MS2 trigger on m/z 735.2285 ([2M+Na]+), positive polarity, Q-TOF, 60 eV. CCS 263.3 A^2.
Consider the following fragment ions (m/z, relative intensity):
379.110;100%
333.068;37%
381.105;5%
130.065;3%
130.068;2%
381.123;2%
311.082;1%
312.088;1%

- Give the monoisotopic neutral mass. 356.1195
- Neutral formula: C19H20N2O3S
- What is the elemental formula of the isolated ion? C38H40N4NaO6S2+
- Putative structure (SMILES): CCOC(=O)c1cc(CC)sc1NC(=O)Cc1c[nH]c2ccccc12
